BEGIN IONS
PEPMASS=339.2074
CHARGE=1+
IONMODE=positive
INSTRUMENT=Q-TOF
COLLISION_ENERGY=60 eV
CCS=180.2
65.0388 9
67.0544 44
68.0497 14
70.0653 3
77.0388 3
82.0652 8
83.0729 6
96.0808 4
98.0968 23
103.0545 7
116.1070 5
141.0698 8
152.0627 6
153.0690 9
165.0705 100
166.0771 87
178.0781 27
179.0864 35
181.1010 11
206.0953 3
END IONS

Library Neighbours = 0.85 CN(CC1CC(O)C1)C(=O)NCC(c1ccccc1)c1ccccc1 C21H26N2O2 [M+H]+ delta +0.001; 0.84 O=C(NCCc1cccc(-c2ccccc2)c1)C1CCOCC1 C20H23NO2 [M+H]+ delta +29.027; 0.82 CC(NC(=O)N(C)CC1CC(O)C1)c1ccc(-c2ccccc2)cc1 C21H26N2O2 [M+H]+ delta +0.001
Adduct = [M+H]+
Neutral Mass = 338.1994
Formula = C21H26N2O2
Fragments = 166.0771 C13H10+, 165.0705 C13H9+, 67.0544 C5H7+
Smiles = CN(CC1CC(O)C1)C(=O)NCCc1cccc(-c2ccccc2)c1
